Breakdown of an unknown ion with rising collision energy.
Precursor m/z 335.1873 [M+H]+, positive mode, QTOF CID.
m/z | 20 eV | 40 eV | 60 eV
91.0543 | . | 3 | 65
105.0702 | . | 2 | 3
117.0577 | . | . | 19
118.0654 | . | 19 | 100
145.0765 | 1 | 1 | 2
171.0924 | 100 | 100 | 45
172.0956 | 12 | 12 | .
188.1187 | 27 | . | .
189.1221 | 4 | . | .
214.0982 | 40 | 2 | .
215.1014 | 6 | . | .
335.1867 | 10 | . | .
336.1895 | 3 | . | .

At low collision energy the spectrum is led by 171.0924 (C11H11N2+); at high energy, 118.0654 (C8H8N+) takes over.
Q: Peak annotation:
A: 214.0982 C12H12N3O+; 188.1187 C11H14N3+; 171.0924 C11H11N2+; 118.0654 C8H8N+; 91.0543 C7H7+
Q: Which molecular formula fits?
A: C20H22N4O
Q: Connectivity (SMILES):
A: N(CCc1ccccc1)C(=O)NC(C)c1nc(-c2ccccc2)c[nH]1
